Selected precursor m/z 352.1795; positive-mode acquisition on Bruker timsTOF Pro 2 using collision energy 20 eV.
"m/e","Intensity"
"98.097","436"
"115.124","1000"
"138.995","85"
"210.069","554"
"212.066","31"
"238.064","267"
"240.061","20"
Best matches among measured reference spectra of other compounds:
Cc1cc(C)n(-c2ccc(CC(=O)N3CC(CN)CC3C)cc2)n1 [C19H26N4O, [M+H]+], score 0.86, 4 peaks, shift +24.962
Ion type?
[M+H]+
Formulas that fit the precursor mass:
C18H26ClN3O2 (+2.5 ppm), C24H21N3 (-3.8 ppm), C13H26ClF4N3O (+6.2 ppm), C8H21F4N9O2 (-9.1 ppm); 41 CHNOPSFCl formulas within 10 ppm
Formula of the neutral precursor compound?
C18H26ClN3O2
Can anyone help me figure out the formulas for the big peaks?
238.064 C12H13ClNO2+; 210.069 C11H13ClNO+; 138.995 C7H4ClO+; 115.124 C6H15N2+; 98.097 C6H12N+
In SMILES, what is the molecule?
CC(C)C(NC(=O)c1ccccc1Cl)C(=O)N1CCC(CN)CC1
